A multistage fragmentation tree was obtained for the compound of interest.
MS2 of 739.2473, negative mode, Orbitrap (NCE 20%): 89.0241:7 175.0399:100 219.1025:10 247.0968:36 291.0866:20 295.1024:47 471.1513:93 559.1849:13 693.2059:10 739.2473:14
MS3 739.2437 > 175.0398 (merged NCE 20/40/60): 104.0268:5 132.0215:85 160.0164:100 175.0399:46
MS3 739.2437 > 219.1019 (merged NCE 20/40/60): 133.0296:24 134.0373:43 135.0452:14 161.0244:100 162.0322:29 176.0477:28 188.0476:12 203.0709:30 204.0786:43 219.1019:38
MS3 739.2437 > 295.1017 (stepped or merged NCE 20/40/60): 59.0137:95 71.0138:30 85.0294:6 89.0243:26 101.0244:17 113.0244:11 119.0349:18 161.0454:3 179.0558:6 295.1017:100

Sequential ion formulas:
C34H43O18- -(C24H36O15)-> C10H7O3-
C34H43O18- -(C21H28O15)-> C13H15O3-
C34H43O18- -(C23H24O9)-> C11H19O9-
Adduct	[M-H]-
Formula	C34H44O18
Class	Carbohydrates and carbohydrate conjugates
Smiles	COc1cc(C=CC(=O)OC(C)(C)C(OC2OC(CO)C(O)C(O)C2O)C(=O)OCc2ccc(OC3OC(CO)C(O)C(O)C3O)cc2)ccc1O
